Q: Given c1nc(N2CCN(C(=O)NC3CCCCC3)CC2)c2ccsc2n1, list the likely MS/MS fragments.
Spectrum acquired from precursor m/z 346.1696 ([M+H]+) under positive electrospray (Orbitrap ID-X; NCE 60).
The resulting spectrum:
m/z,INTENSITY
178.0435,100
221.0859,24
70.0651,16
151.0325,15
204.0593,10
152.0279,6
113.0710,5
44.0496,5
137.0169,5
135.0013,4
55.0543,4
